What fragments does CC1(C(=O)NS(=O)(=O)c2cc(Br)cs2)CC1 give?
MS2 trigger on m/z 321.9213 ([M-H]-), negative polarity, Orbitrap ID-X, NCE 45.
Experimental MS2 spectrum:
strong (>30%): 41.9981 [CNO-] 77.9650 [NO2S-] 78.9184 [Br-] 160.9061 [C4H2BrS-] 176.9009 321.9207 [C9H9BrNO3S2-]
medium (5-30%): 224.8679 [C4H2BrO2S2-] 239.8788 [C4H3BrNO2S2-] 240.8630
weak (<5%): 63.9619 [O2S-] 94.9830 159.8982 [C4HBrS-]
